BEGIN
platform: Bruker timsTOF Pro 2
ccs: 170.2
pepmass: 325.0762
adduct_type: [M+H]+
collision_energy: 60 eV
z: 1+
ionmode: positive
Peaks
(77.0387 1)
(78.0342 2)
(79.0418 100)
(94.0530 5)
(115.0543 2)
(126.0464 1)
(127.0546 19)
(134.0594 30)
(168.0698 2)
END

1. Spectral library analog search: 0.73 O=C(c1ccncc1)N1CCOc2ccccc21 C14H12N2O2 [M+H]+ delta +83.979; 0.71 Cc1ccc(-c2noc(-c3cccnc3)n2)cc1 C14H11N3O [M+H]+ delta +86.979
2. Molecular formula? C16H12N4O2S
3. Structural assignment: O=S(=O)(Nc1nnc2ccccn12)c1cccc2ccccc12
4. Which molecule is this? N-{[1,2,4]triazolo[4,3-a]pyridin-3-yl}naphthalene-1-sulfonamide
